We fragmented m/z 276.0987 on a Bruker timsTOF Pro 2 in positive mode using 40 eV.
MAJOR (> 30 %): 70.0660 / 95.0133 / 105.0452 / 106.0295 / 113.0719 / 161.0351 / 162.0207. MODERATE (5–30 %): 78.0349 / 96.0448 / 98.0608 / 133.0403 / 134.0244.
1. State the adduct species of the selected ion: [M+H]+
2. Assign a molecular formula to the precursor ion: C13H14N3O4+
3. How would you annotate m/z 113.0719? C5H9N2O+
4. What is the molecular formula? C13H13N3O4
5. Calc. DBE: 9
6. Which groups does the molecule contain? amide; lactam; furan
7. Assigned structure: O=C(NC1CCCNC1=O)c1cc(-c2ccco2)on1
